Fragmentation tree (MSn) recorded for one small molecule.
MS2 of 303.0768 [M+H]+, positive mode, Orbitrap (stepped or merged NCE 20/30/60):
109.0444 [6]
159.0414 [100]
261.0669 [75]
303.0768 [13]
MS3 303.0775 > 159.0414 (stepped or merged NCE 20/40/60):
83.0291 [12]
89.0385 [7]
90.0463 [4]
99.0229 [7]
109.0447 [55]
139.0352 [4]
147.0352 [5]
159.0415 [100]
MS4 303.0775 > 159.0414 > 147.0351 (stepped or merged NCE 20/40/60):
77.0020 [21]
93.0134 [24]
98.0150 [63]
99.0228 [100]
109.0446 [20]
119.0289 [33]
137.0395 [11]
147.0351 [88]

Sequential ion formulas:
C13H14F3N2OS+ -(C5H8N2OS)-> C8H6F3+
1. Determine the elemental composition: C13H13F3N2OS
2. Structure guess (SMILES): CC(=O)N1CCN=C1SCc1cccc(C(F)(F)F)c1
